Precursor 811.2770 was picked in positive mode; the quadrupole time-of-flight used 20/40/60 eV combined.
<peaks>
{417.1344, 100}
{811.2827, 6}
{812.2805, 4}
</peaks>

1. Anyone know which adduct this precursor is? [2M+Na]+
2. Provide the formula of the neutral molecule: C21H19FN4O3
